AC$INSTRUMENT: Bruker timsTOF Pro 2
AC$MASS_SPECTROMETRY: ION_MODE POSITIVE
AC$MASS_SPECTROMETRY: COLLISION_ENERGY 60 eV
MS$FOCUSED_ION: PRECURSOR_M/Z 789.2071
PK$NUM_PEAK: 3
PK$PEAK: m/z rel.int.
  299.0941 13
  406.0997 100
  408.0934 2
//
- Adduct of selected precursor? [2M+Na]+
- Elemental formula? C15H21N5O3S2
- Precursor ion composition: C30H42N10NaO6S4+
- Major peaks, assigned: 299.0941 C13H16N4NaOS+
- 2D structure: C1CN(S(C)(=O)=O)C(C(=O)NCCc2cnc(C)s2)c2cnn(C)c21
